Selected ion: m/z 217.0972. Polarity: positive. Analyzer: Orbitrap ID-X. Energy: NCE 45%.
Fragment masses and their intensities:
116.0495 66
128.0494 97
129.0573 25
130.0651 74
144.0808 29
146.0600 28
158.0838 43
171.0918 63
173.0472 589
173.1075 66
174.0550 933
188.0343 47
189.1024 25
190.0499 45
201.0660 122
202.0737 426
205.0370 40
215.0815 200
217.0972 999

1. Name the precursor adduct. [M+H]+
2. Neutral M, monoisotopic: 216.0899
3. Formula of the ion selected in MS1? C12H13N2O2+
4. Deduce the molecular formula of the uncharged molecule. C12H12N2O2
5. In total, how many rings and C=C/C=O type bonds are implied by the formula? 8
6. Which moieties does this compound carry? carboxylic acid; aniline nitrogen; benzene ring; pyridine
7. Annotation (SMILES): CN(C)c1cc(C(=O)O)c2ccccc2n1
8. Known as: 2-(dimethylamino)quinoline-4-carboxylic acid
